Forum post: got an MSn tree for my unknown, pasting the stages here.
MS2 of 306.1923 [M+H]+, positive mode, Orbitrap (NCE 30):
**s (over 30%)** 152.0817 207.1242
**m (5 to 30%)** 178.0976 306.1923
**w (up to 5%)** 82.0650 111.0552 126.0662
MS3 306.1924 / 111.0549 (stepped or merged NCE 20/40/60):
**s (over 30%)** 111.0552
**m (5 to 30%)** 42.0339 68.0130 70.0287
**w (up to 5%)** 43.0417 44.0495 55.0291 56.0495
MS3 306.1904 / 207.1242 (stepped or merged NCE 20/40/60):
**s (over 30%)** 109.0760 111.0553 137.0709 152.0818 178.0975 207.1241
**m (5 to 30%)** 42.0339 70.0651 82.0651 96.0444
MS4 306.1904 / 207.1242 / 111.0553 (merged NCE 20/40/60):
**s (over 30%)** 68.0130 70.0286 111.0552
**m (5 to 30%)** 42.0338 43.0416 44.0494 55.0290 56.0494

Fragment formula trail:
C15H24N5O2+, minus C10H17N3O gives C5H7N2O+
C15H24N5O2+, minus C5H9NO gives C10H15N4O+, minus C5H8N2 gives C5H7N2O+
{"formula": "C15H23N5O2", "smiles": "COc1cc(N2CCN(CC(=O)N3CCCC3)CC2)ncn1"}
